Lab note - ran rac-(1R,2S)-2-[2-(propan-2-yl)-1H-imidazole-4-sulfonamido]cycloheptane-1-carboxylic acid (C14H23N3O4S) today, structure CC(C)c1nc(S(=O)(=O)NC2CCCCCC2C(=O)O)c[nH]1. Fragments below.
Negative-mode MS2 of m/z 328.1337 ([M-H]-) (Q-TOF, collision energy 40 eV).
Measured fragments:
MAJOR (30-100%): 188.0501 [C6H10N3O2S-]	77.9661 [NO2S-]	109.0776 [C6H9N2-]
MODERATE (5-30%): 218.0491 [C8H12NO4S-]	79.9580 [O3S-]
MINOR (0-5%): 124.0629	108.0696 [C6H8N2-]	94.0538 [C5H6N2-]	156.1039 [C8H14NO2-]	138.0915 [C8H12NO-]	121.9546	189.0491
Ion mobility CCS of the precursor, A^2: 173.1
